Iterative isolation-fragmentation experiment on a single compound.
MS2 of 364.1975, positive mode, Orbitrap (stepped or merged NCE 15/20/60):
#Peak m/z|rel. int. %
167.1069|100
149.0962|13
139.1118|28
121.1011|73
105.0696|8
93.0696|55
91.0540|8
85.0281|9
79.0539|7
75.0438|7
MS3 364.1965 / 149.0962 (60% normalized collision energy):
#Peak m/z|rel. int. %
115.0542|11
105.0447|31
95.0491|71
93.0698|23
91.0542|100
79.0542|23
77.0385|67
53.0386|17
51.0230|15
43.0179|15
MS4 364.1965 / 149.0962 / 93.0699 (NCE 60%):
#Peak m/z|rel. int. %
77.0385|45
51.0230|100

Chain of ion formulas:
C16H30NO8+, minus C6H17NO7 gives C10H13O+, minus C3H4O gives C7H9+
Q: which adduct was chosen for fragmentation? [M+NH4]+. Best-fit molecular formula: C16H26O8. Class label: Lipids and lipid-like molecules > Prenol lipids > Terpene glycosides. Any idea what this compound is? [(2S,3R,4S,5S,6R)-3,4,5-trihydroxy-6-(hydroxymethyl)oxan-2-yl] (2E,6E)-8-hydroxy-2,6-dimethylocta-2,6-dienoate. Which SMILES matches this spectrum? OC1C(CO)OC(OC(=O)C(C)=CCCC(C)=CCO)C(O)C1O.
